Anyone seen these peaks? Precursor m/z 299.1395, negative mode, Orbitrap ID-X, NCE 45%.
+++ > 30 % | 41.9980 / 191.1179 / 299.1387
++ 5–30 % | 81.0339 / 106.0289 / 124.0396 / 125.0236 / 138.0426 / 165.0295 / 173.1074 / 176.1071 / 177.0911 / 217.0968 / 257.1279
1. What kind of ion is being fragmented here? [M-H]-
2. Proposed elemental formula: C17H20N2O3
3. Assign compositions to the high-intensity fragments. 217.0968 C12H13N2O2-; 191.1179 C11H15N2O-; 124.0396 C6H6NO2-; 81.0339 C5H5O-; 41.9980 CNO-
4. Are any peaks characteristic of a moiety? 41.9980 = cyanate
5. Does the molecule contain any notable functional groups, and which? amide, benzene ring, furan
6. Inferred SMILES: Cc1occc1C(=O)NNC(=O)c1ccc(C(C)(C)C)cc1
